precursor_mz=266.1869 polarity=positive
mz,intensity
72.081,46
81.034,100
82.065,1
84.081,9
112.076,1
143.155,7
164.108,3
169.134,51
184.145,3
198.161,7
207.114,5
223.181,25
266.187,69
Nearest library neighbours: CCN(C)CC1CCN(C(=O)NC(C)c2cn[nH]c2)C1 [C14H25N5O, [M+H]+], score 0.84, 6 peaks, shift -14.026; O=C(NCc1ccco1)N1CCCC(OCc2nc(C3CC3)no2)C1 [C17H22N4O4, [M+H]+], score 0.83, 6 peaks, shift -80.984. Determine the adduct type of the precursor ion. [M+H]+. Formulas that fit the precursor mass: C7H23N9S (-0.3 ppm), C14H23N3O2 (+2.2 ppm), C7H20FN9O (+8.1 ppm); 7 CHNOPSFCl formulas within 10 ppm. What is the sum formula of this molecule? C14H23N3O2. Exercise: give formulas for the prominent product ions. 169.134 C9H17N2O+, 143.155 C8H19N2+, 84.081 C5H10N+, 81.034 C5H5O+, 72.081 C4H10N+. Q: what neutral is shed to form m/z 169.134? C5H7NO. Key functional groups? tertiary amine; urea; pyrrolidine; furan. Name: 3-{[ethyl(methyl)amino]methyl}-N-[(furan-2-yl)methyl]pyrrolidine-1-carboxamide. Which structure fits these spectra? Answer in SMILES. CCN(C)CC1CCN(C(=O)NCc2ccco2)C1. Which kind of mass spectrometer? Bruker timsTOF Pro 2. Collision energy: stepped 20/40/60 eV. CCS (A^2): 156.1.
